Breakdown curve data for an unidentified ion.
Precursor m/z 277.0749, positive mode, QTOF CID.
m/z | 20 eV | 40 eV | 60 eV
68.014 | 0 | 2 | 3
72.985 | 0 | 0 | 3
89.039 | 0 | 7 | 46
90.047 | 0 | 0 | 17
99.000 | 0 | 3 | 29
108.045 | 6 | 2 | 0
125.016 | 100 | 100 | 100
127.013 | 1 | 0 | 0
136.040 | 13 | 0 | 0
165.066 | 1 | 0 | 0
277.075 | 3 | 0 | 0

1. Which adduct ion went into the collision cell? [M+H]+
2. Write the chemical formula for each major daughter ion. 136.040 C7H6NO2+; 125.016 C7H6Cl+; 90.047 C7H6+; 89.039 C7H5+
3. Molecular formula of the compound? C14H13ClN2O2
4. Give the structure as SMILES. O=C(NCc1ccc(Cl)cc1)c1conc1C1CC1
